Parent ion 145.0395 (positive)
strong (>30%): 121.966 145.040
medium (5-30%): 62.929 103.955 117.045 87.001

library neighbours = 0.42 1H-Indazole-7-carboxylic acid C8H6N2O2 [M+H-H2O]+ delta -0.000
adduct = [M+H-H2O]+
neutral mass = 162.0429
candidate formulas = C8H6N2O2 (-0.9 ppm)
formula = C8H6N2O2
instrument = Orbitrap ID-X
collision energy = 20% (normalized)
